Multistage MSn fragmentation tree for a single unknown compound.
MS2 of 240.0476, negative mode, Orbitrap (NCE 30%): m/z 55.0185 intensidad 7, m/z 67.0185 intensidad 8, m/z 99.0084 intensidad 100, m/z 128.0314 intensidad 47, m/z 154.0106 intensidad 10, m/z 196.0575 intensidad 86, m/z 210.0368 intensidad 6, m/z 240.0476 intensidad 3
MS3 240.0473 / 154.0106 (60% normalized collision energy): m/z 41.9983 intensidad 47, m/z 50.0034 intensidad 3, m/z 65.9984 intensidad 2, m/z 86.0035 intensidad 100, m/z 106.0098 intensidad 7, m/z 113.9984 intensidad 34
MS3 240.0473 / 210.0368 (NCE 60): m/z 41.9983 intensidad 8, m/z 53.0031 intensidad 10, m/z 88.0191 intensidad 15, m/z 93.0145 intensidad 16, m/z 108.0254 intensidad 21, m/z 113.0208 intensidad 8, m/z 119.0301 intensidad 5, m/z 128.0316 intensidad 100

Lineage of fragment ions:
C11H8F2NO3-, minus C4H6O2 gives C7H2F2NO-
C11H8F2NO3-, minus CH2O gives C10H6F2NO2-
Which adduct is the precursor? [M-H]-
Q: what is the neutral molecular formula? C11H9F2NO3
Output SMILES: O=C(O)C1CC(=O)N(c2cc(F)cc(F)c2)C1
Name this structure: 1-(3,5-difluorophenyl)-5-oxopyrrolidine-3-carboxylic acid
